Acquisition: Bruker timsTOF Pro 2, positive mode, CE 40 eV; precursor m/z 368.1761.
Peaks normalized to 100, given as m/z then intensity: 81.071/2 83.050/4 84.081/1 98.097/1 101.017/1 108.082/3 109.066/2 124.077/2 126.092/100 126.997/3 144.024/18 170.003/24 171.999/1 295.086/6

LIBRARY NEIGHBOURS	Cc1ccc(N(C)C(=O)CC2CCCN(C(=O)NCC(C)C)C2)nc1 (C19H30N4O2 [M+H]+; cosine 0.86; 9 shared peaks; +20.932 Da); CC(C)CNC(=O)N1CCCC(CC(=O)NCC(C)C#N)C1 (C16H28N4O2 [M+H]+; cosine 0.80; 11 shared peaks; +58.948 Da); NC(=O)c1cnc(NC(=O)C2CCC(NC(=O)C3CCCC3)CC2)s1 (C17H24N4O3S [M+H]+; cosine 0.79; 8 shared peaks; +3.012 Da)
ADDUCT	[M+H]+
NEUTRAL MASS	367.1678
CANDIDATE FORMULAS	C11H20F3N9O2 (-1.0 ppm), C16H25N5O3S (+2.8 ppm), C12H25N5O8 (-4.1 ppm), C14H27FN3O5P (+4.3 ppm), C17H26N3O4P (+7.4 ppm); 56 CHNOPSFCl formulas within 10 ppm
FORMULA	C16H25N5O3S
FRAGMENTS	170.003 C5H4N3O2S+; 144.024 C4H6N3OS+; 126.092 C7H12NO+
GROUPS	amide, urea, piperidine, thiazole
SMILES	CC(C)CNC(=O)N1CCCC(CC(=O)Nc2ncc(C(N)=O)s2)C1
